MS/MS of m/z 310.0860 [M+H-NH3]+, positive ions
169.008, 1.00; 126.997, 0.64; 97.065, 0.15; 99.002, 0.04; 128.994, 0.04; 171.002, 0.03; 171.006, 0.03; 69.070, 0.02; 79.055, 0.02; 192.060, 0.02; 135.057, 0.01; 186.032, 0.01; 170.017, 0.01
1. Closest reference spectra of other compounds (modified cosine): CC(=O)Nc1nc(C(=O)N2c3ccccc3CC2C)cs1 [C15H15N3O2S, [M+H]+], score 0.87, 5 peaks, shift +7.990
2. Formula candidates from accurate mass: C13H24ClFN2S2 (-0.2 ppm), C13H18N4O4S (+1.2 ppm), C14H19N2O5P (+6.5 ppm), C12H21F2N2O2PS (+7.1 ppm); 64 CHNOPSFCl formulas within 10 ppm
3. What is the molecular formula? C13H18N4O4S
4. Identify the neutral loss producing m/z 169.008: C7H11NO2
5. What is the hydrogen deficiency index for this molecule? 7
6. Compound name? N-[(4-carbamoyloxan-4-yl)methyl]-2-acetamido-1,3-thiazole-4-carboxamide
7. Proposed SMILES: CC(=O)Nc1nc(C(=O)NCC2(C(N)=O)CCOCC2)cs1
8. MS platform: Bruker timsTOF Pro 2
9. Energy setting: 40 eV
10. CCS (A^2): 169.4
